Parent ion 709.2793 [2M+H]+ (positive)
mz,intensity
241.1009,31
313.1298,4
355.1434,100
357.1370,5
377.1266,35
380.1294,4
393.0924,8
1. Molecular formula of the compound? C15H22N4O4S
2. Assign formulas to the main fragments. 355.1434 C15H23N4O4S+
3. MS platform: Bruker timsTOF Pro 2
4. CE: 20 eV
5. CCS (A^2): 244.0
